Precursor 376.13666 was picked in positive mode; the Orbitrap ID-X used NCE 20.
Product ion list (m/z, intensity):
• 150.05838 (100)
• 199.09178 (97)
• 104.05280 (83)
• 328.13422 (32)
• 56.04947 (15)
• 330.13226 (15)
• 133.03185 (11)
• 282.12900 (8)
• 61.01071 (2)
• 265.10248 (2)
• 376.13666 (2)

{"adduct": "[M+H]+", "neutral_mass": "375.1304", "candidate_formulas": "C14H25Cl2F2N3O2 (+0.5 ppm), C20H22FNO3S (-2.8 ppm), C12H24ClF2N5O2S (-3.6 ppm); 49 CHNOPSFCl formulas within 5 ppm", "formula": "C20H22FNO3S", "neutral_losses": "CH2O2 (formic acid (or H2O + CO)) to 330.13226, CH4S (methanethiol) to 328.13422", "smiles": "C(CC(NC(=O)C(C)c1ccc(-c2ccccc2)c(F)c1)C(=O)O)SC", "name": "Flurbiprofen L-methionine"}
